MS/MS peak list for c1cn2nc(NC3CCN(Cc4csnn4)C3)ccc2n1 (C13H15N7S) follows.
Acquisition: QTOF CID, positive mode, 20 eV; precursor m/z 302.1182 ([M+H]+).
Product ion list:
202.109	1.00
302.119	0.60
216.125	0.43
135.067	0.23
274.113	0.16
140.053	0.07
173.083	0.05
175.098	0.05
CCS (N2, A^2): 169.8
